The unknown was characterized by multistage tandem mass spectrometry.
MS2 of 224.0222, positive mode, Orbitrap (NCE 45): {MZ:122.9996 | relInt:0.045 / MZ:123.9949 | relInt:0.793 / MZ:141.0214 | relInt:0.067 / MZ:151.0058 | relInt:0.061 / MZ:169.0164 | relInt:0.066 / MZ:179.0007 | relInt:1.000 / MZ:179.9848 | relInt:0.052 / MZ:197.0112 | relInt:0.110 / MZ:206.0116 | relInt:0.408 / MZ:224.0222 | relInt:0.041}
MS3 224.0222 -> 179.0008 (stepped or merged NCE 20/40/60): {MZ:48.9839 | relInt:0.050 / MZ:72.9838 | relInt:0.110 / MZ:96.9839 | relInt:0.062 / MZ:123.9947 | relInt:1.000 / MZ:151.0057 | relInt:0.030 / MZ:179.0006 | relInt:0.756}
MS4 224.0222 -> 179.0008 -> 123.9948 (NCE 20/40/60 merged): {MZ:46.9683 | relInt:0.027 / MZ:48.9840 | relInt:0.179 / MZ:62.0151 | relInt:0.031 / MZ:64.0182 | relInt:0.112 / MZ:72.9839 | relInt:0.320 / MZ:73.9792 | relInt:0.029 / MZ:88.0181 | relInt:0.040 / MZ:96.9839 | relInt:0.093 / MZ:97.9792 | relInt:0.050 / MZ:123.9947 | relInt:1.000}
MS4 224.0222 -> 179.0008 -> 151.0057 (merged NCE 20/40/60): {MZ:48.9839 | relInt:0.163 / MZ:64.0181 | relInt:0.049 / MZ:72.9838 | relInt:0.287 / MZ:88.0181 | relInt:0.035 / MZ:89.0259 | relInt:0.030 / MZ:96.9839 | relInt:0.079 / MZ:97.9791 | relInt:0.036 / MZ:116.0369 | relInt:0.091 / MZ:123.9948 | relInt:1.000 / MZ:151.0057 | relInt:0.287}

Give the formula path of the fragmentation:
C9H7ClN3O2+ -(CH3NO)-> C8H4ClN2O+ -(C2HNO)-> C6H3ClN+
C9H7ClN3O2+ -(CH3NO)-> C8H4ClN2O+ -(CO)-> C7H4ClN2+
{"adduct": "[M+H]+", "formula": "C9H6ClN3O2", "smiles": "O=C(O)c1cc(Cl)ccc1-n1cncn1", "name": "5-CHLORO-2-(1H-1,2,4-TRIAZOL-1-YL)BENZOIC ACID"}
